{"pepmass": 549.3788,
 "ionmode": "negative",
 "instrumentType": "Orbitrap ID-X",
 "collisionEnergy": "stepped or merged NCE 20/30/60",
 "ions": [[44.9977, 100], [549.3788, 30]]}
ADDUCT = [M+HCOO]-
FORMULA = C31H52O5
CLASS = Prenol lipids
NAME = 25-MethoxyalisolA
SMILES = C1CC2(C)C(C(O)CC3=C(C(C)CC(O)C(O)C(C)(C)OC)CCC32C)C2(C)CCC(=O)C(C)(C)C12
REPORTED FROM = Alisma plantago-aquatica
